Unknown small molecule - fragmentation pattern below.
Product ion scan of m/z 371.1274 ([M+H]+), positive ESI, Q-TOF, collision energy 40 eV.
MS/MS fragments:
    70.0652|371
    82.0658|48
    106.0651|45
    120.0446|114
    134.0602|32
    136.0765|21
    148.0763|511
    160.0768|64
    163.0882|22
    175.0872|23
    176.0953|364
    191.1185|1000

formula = C19H19ClN4O2
smiles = c1c(Cl)ccc2c(=O)[nH]c(CN3CCN(c4ccccc4O)CC3)nc12
